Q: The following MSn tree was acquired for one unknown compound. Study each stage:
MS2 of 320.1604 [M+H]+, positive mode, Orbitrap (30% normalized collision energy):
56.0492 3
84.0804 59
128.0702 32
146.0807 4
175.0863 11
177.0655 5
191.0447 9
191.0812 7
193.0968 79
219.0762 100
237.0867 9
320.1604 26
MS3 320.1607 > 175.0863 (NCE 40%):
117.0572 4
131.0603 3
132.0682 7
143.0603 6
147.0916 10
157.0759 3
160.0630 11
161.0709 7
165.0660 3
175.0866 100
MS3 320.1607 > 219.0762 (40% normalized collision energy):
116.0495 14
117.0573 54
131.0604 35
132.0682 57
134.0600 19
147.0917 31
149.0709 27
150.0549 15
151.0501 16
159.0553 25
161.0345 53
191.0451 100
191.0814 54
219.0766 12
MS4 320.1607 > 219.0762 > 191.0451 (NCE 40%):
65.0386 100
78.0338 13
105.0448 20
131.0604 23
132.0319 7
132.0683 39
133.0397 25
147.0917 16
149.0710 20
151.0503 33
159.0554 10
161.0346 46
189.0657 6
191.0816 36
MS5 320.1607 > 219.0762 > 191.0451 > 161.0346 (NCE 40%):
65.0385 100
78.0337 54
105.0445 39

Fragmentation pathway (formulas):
C16H22N3O4+ -(C6H11NO3)-> C10H11N2O+
C16H22N3O4+ -(C5H11NO)-> C11H11N2O3+ -(C2H4)-> C9H7N2O3+ -(CH2O)-> C8H5N2O2+
1. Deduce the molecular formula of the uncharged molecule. C16H21N3O4
2. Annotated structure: COC(=O)c1cnc2c(c1)CCCN2C(=O)N1CCCC(O)C1
